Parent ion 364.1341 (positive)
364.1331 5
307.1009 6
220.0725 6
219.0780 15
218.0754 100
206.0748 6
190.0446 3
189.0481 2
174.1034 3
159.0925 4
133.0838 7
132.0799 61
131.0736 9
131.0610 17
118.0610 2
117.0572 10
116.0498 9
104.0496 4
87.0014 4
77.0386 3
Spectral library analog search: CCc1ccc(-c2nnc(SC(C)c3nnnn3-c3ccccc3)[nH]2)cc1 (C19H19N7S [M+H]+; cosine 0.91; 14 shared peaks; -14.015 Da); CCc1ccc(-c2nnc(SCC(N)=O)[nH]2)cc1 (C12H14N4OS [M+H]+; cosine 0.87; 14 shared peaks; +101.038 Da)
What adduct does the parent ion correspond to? [M+H]+
Formula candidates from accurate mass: C18H17N7S (+0.6 ppm), C17H21N3O4S (+4.3 ppm), C11H24Cl2FN5O3 (+7.7 ppm), C11H26FN3O5S2 (-8.2 ppm); 93 CHNOPSFCl formulas within 10 ppm
Determine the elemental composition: C18H17N7S
Give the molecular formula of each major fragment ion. 218.0754 C11H12N3S+; 206.0748 C10H12N3S+; 77.0386 C6H5+
Structure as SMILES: c1(-c2ccc(CC)cc2)nc(SCc2nnnn2-c2ccccc2)n[nH]1
Instrument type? Bruker timsTOF Pro 2
Collision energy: stepped 20/40/60 eV
Collision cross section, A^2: 191.0
